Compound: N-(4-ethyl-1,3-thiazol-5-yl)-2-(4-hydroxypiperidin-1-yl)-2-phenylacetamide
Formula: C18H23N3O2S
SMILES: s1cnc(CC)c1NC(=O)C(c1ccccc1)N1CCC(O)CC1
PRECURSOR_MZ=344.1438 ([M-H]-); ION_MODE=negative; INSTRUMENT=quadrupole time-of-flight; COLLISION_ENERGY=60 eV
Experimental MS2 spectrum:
73.012 3
77.039 6
83.992 13
99.002 3
100.022 11
111.002 100
126.025 40
130.065 3
